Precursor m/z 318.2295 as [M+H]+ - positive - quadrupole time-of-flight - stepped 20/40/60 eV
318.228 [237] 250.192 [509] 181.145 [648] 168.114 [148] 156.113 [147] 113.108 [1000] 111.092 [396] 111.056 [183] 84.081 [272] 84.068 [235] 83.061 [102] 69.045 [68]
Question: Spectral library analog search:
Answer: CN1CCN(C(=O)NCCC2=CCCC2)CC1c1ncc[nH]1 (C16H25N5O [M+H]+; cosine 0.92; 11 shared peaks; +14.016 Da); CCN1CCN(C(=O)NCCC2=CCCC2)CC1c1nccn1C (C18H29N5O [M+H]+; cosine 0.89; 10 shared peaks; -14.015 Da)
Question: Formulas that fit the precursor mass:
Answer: C14H28FN5O2 (-1.5 ppm), C17H27N5O (+2.1 ppm), C15H32N3O2P (-3.1 ppm), C17H35NS2 (+3.6 ppm), C12H27F4N5 (+6.2 ppm); 8 CHNOPSFCl formulas within 10 ppm
Question: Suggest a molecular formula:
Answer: C17H27N5O
Question: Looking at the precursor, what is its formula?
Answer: C17H28N5O+
Question: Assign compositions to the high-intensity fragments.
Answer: 250.192 C14H24N3O+; 181.145 C9H17N4+; 113.108 C6H13N2+
Question: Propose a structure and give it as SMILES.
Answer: CCN1CCN(C(=O)NCCC2=CCCC2)CC1c1ncc[nH]1
